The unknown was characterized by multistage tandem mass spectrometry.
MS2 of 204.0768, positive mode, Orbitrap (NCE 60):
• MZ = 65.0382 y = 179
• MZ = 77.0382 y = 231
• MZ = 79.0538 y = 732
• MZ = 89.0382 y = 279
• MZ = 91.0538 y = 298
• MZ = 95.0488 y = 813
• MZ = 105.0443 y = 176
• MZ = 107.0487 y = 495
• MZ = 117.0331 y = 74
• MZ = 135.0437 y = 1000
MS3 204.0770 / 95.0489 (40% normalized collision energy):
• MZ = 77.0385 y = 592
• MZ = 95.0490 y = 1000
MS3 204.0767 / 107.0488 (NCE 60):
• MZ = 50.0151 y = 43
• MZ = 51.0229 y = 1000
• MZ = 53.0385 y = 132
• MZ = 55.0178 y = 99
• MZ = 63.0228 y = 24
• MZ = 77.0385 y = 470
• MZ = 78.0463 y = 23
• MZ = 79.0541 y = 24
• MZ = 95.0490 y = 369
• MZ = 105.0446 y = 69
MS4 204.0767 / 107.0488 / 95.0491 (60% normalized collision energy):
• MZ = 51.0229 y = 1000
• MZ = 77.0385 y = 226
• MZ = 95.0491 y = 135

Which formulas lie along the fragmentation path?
C10H10N3O2+, minus C4H3N3O gives C6H7O+
C10H10N3O2+, minus C3H3N3O gives C7H7O+, minus C gives C6H7O+
{"adduct": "[M+H]+", "formula": "C10H9N3O2", "smiles": "O=C(O)c1cccc(Cn2ccnn2)c1"}
